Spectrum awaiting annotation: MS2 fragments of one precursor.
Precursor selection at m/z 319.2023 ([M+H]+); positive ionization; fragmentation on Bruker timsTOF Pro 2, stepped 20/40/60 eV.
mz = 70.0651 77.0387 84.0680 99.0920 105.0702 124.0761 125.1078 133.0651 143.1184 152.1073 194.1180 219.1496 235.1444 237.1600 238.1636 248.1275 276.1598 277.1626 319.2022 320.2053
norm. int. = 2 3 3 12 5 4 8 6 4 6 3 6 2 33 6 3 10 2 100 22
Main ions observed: 276.1598 C16H22NO3+, 237.1600 C13H21N2O2+, 219.1496 C13H19N2O+, 152.1073 C9H14NO+, 133.0651 C9H9O+, 125.1078 C7H13N2+, 105.0702 C8H9+, 99.0920 C5H11N2+. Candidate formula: C18H26N2O3. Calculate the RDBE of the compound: 7. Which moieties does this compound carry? amide, alcohol, tertiary amine, benzene ring, piperazine. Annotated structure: O=C(C1CCC1)N1CCN(CC(O)COc2ccccc2)CC1.
